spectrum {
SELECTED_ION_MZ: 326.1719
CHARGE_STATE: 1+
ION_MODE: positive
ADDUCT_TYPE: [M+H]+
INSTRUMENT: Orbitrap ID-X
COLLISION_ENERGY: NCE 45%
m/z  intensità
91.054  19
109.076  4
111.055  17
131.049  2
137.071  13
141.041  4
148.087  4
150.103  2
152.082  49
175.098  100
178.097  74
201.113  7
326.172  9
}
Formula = C16H19N7O
Precursor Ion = C16H20N7O+
Fragments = 201.113 C11H13N4+; 178.097 C9H12N3O+; 175.098 C9H11N4+; 152.082 C7H10N3O+; 148.087 C8H10N3+; 137.071 C7H9N2O+; 111.055 C5H7N2O+
Smiles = COc1cc(N2CCN(c3ncnc4cc(C)[nH]c34)CC2)ncn1
Name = 4-methoxy-6-(4-{6-methyl-5H-pyrrolo[3,2-d]pyrimidin-4-yl}piperazin-1-yl)pyrimidine
